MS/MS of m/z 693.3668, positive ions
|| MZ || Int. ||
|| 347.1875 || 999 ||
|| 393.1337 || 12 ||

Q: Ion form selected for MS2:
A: [2M+H]+
Q: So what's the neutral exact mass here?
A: 346.1794
Q: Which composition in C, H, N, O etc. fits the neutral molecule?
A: C21H22N4O
Q: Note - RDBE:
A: 13
Q: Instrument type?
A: Bruker timsTOF Pro 2
Q: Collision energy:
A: 40 eV
Q: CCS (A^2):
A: 260.5
